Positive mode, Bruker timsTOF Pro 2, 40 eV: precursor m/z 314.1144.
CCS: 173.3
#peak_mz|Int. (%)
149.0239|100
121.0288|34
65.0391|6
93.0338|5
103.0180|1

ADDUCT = [M+H]+
NEUTRAL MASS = 313.1063
PRECURSOR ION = C16H16N3O4+
FRAGMENTS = 149.0239 C8H5O3+; 121.0288 C7H5O2+; 93.0338 C6H5O+; 65.0391 C5H5+
FORMULA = C16H15N3O4
RDBE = 11
GROUPS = carboxylic acid, amide, benzene ring, pyrrolidine
SMILES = Cc1noc(C23CC(CN2C(=O)c2ccc(C(=O)O)cc2)C3)n1
